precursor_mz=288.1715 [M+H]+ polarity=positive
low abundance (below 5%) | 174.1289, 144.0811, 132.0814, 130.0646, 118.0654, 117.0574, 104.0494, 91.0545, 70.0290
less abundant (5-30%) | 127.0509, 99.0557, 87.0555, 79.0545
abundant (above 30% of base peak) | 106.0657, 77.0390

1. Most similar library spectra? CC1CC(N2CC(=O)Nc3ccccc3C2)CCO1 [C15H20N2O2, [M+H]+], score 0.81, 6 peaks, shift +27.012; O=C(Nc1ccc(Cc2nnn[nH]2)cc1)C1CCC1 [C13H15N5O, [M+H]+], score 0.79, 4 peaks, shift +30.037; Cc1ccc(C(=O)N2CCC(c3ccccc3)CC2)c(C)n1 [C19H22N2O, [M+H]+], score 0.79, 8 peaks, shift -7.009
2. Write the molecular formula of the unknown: C16H21N3O2
3. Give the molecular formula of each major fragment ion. 127.0509 C5H7N2O2+, 106.0657 C7H8N+, 77.0390 C6H5+
4. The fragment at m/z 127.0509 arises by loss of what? C11H15N
5. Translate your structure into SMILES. O=C(CN(CC1CCC1)c1ccccc1)N1CCNC1=O
6. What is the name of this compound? 1-{2-[(cyclobutylmethyl)(phenyl)amino]acetyl}imidazolidin-2-one
7. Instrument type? Bruker timsTOF Pro 2
8. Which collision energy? 60 eV
9. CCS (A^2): 167.2
